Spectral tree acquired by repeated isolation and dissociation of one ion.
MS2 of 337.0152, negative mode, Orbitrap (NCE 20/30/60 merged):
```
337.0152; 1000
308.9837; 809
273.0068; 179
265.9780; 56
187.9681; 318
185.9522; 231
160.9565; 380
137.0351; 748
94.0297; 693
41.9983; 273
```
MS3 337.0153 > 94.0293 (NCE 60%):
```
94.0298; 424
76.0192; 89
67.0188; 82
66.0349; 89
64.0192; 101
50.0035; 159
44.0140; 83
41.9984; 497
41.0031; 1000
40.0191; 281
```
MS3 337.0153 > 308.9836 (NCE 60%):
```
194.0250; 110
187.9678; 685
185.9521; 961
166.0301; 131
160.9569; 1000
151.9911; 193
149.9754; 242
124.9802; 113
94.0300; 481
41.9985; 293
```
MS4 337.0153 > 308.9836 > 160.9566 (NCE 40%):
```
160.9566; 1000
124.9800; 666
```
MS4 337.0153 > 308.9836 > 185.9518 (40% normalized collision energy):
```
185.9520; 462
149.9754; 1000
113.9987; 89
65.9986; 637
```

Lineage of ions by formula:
C15H11Cl2N2O3- -(C10H7Cl2NO2)-> C5H4NO-
C15H11Cl2N2O3- -(C2H4)-> C13H7Cl2N2O3- -(C7H4N2O2)-> C6H3Cl2O-
C15H11Cl2N2O3- -(C2H4)-> C13H7Cl2N2O3- -(C6H5NO2)-> C7H2Cl2NO-
- Anyone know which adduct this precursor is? [M-H]-
- Composition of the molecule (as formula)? C15H12Cl2N2O3
- Give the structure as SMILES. O=C(NC1CCOc2c1ccc(Cl)c2Cl)c1cccc(=O)[nH]1
